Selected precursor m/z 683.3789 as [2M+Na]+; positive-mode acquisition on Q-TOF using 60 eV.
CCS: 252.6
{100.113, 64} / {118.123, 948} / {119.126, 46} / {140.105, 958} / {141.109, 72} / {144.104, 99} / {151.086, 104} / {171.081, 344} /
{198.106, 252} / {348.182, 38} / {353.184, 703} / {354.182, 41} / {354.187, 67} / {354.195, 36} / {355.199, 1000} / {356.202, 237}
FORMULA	C19H26N2O3
SMILES	COc1ccc2cc(CNC(=O)N(CC(C)O)C(C)C)ccc2c1
NAME	3-(2-hydroxypropyl)-1-[(6-methoxynaphthalen-2-yl)methyl]-3-(propan-2-yl)urea
